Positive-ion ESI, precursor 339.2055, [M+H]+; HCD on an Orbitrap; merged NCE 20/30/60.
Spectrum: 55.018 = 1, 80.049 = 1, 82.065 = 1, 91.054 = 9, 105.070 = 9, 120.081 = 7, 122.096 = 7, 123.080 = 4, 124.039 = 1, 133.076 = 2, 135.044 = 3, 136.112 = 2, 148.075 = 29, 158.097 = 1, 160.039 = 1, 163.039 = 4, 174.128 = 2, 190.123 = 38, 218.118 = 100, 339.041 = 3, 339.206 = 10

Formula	C21H26N2O2
Smiles	c1(NC(=O)CCCC(=O)Nc2cccc(C)c2C)cccc(C)c1C
